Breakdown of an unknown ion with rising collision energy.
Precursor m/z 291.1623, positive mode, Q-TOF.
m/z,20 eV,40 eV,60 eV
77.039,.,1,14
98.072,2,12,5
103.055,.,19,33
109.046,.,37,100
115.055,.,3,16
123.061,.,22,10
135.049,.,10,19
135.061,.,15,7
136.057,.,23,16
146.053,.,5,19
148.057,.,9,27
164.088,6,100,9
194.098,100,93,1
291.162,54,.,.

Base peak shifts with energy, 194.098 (C11H13FNO+) first, then 109.046 (C7H6F+) at the top of the ramp.
1. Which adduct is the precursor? [M+H]+
2. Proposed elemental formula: C15H19FN4O
3. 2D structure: CCn1nncc1CN1CCOC(c2cccc(F)c2)C1
